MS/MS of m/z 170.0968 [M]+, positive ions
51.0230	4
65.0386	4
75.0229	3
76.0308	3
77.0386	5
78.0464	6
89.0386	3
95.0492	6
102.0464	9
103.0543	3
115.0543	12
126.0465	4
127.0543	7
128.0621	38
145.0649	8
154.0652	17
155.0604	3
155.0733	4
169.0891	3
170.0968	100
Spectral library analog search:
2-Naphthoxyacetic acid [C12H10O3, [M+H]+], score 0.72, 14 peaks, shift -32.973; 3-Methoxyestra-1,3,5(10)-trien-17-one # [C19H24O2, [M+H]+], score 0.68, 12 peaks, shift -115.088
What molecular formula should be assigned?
C12H12N+
Key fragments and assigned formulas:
154.0652 C11H8N+, 78.0464 C6H6+, 77.0386 C6H5+
Notable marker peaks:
77.0386 = phenyl
Known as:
Cyperquat
Structure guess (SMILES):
c1ccc(-c2cc[n+](C)cc2)cc1
Instrument:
Orbitrap ID-X, MSn scans merged into one pseudo-MS2
Energy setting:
merged NCE 20/40/60/75
